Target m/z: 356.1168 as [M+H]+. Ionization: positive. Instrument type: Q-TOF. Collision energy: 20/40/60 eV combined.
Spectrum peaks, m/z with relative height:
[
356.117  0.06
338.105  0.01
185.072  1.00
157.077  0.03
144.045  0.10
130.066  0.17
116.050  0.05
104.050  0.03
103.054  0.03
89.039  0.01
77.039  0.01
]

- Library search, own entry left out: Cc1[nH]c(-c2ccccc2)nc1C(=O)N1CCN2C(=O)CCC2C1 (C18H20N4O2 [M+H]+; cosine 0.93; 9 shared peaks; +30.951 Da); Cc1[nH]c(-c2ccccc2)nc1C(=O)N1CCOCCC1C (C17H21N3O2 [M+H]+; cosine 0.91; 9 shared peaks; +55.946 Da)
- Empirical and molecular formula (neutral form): C19H18ClN3O2
- Fragment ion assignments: 144.045 C9H6NO+, 116.050 C8H6N+, 104.050 C7H6N+
- Which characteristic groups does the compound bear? amide; methoxy; benzene ring; imidazole; aryl chloride
- Translate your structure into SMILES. COc1cc(Cl)c(C)cc1NC(=O)c1nc(-c2ccccc2)[nH]c1C
